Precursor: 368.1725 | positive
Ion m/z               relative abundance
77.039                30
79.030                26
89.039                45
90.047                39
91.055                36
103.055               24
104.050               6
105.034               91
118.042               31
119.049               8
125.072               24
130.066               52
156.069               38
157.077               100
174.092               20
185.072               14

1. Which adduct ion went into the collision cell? [M+H]+
2. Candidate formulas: C10H23FN9O3P (+1.8 ppm), C19H21N5O3 (+2.1 ppm), C15H25F3N3O2P (+4.3 ppm); 56 CHNOPSFCl formulas within 10 ppm
3. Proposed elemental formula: C19H21N5O3
4. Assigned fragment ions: 157.077 C10H9N2+; 156.069 C10H8N2+; 130.066 C9H8N+; 118.042 C6H4N3+; 105.034 C7H5O+; 91.055 C7H7+; 90.047 C7H6+; 89.039 C7H5+
5. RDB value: 12
6. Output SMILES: CCc1nnc(C2CN(C(=O)c3ccc(Cn4cccn4)cc3)CCO2)o1
7. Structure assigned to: 2-(5-ethyl-1,3,4-oxadiazol-2-yl)-4-{4-[(1H-pyrazol-1-yl)methyl]benzoyl}morpholine
8. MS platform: Bruker timsTOF Pro 2
9. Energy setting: 60 eV
10. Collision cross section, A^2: 179.9
